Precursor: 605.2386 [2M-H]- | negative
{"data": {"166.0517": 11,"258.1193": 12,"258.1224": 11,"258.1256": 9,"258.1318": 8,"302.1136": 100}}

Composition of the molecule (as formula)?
C15H17N3O4
Ion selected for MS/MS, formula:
C30H33N6O8-
What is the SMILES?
Cc1nn(C)cc1CC(=O)N1CCc2occc2C1C(=O)O
Which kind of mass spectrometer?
Bruker timsTOF Pro 2
Collision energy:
20 eV
Collision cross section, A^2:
232.7
